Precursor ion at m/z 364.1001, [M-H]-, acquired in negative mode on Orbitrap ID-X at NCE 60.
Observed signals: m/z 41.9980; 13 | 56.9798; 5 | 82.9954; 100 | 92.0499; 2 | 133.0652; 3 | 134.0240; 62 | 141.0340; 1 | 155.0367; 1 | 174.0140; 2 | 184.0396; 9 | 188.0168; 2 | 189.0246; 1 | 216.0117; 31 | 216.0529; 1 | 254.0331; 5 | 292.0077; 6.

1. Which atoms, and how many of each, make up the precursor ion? C21H18NO3S-
2. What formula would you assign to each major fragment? 216.0117 C11H6NO2S-; 134.0240 C7H4NO2-; 82.9954 C4H3S-; 41.9980 CNO-
3. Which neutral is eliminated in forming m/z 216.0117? C10H12O
4. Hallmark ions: 41.9980 = cyanate
5. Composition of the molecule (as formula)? C21H19NO3S
6. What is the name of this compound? N-[3-[2-(3,4-dimethylphenyl)-2-oxoethoxy]phenyl]thiophene-2-carboxamide
7. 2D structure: Cc1cc(C(=O)COc2cccc(NC(=O)c3cccs3)c2)ccc1C
